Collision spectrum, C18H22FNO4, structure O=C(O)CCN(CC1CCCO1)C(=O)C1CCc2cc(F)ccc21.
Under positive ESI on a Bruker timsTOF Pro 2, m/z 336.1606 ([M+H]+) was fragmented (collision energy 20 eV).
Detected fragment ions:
114.092 ... 110, 135.061 ... 259, 156.103 ... 38
174.113 ... 823, 318.151 ... 79, 336.161 ... 999
